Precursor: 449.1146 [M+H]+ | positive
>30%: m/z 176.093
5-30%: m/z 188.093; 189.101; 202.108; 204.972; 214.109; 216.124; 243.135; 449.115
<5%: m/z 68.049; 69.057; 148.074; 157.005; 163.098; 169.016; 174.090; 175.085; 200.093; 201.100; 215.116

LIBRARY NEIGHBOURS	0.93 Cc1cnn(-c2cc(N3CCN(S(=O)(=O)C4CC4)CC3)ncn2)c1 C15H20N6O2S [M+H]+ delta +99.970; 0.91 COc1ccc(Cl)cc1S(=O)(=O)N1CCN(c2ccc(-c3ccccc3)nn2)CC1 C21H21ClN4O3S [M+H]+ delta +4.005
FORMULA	C19H21ClN6O3S
FRAGMENTS	243.135 C12H15N6+, 216.124 C11H14N5+, 214.109 C11H12N5+, 204.972 C7H6ClO3S+, 202.108 C10H12N5+, 189.101 C9H11N5+, 188.093 C9H10N5+, 176.093 C8H10N5+
GROUPS	methoxy, sulfonamide, benzene ring, piperazine, pyrazole, pyrimidine, aryl chloride
SMILES	COc1ccc(S(=O)(=O)N2CCN(c3cc(-n4cccn4)nc(C)n3)CC2)cc1Cl
INSTRUMENT	Orbitrap ID-X
COLLISION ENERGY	45% (normalized)
